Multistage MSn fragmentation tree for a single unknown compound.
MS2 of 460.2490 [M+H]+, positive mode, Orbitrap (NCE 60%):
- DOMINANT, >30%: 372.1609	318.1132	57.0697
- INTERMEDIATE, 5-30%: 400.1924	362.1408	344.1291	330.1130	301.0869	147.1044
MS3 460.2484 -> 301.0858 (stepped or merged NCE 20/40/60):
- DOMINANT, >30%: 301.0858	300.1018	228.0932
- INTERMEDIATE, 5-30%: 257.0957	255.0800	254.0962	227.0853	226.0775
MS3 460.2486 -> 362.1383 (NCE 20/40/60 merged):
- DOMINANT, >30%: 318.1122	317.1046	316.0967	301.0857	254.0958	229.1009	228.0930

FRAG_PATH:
C29H34NO4+ -(C9H21NO)-> C20H13O3+
C29H34NO4+ -(C7H14)-> C22H20NO4+
Formula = C29H33NO4
Smiles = CC(C)(C)c1cc(-c2cc(-c3ccc(C(=O)O)cc3)ccc2OCCO)ccc1N1CCCC1
Name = Trifarotene
